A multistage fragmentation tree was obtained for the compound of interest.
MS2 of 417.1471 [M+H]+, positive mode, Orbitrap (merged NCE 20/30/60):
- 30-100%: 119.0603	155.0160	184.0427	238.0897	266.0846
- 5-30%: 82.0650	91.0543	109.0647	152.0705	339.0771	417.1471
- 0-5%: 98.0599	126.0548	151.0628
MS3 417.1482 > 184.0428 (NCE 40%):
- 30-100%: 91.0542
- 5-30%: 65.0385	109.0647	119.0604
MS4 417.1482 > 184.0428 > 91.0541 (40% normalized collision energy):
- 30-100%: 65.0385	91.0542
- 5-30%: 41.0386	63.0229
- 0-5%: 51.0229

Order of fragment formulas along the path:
C21H25N2O5S+ -(C13H15NO3)-> C8H10NO2S+ -(CH3NO2S)-> C7H7+
1. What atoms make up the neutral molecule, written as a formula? C21H24N2O5S
2. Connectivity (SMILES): Cc1ccc(S(=O)(=O)N2CCC(C(=O)Nc3ccc4c(c3)OCCO4)CC2)cc1
